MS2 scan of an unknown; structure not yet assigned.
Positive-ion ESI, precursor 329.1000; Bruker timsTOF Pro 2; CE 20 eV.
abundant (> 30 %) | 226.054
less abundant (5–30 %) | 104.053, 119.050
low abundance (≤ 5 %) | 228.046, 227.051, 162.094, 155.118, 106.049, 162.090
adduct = [M+H]+
neutral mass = 328.0915
precursor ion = C14H21N2O3S2+
fragments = 226.054 C10H12NO3S+, 119.050 C8H7O+, 104.053 C4H10NS+
formula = C14H20N2O3S2
rdbe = 6
groups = amide, sulfonamide, thioether, benzene ring
smiles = Cc1cccc(C(=O)NCCS(=O)(=O)N2CCSCC2)c1
